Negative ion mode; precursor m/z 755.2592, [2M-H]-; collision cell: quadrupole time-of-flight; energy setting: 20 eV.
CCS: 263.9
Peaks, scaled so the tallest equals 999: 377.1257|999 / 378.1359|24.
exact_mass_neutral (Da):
378.1328
Formula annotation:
C20H18N4O4
For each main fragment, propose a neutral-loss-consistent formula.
377.1257 C20H17N4O4-
